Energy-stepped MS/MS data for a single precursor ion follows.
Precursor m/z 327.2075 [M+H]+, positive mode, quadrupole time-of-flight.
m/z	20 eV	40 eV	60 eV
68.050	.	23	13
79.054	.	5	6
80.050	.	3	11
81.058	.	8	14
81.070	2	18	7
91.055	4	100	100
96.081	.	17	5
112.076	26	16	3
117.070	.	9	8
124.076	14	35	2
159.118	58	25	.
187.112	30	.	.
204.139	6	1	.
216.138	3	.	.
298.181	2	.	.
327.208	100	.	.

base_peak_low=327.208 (C20H27N2O2+); base_peak_high=91.055 (C7H7+)
Fragments: 187.112 C13H15O+; 159.118 C12H15+; 124.076 C7H10NO+; 112.076 C6H10NO+; 96.081 C6H10N+; 91.055 C7H7+; 81.070 C6H9+; 81.058 C5H7N+
Formula: C20H26N2O2
Smiles: CCc1onc(C)c1CNC(=O)C1CCCCC1c1ccccc1
Name: rac-(1R,2S)-N-[(5-ethyl-3-methyl-1,2-oxazol-4-yl)methyl]-2-phenylcyclohexane-1-carboxamide
